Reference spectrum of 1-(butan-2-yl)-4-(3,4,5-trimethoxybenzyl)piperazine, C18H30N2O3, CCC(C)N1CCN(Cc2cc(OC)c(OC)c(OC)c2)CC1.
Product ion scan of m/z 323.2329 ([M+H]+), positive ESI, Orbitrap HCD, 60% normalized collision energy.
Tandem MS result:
30-100%	148.052 [C9H8O2+], 181.086 [C10H13O3+]
5-30%	137.060 [C8H9O2+], 138.067 [C8H10O2+]
0-5%	91.054 [C7H7+], 109.065 [C7H9O+], 120.057 [C8H8O+], 123.044 [C7H7O2+], 136.052 [C8H8O2+], 151.039 [C8H7O3+], 166.063 [C9H10O3+]
